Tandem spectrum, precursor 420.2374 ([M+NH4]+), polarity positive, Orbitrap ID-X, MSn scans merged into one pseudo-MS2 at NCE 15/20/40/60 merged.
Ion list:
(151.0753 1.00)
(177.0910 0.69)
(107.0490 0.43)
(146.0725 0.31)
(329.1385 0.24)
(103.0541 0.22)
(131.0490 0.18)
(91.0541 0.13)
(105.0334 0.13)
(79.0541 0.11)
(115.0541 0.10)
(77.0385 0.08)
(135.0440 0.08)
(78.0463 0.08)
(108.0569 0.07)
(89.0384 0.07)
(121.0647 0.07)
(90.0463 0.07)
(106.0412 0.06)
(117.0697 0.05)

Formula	C23H30O6
Groups	ester; alcohol; methoxy; benzene ring
Smiles	COc1ccc(CCC(O)c2cccc(OCC(=O)OC(C)(C)C)c2)cc1OC
